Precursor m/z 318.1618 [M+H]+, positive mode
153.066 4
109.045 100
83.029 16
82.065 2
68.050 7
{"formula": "C17H20FN3O2", "precursor_ion": "C17H21FN3O2+", "diagnostic_ions": "109.045 = fluorobenzyl", "smiles": "n1oc(C)c(CNC(=O)N(Cc2cccc(F)c2)C2CC2)c1C", "instrument": "Bruker timsTOF Pro 2", "collision_energy": "60 eV", "ccs": "169.8"}
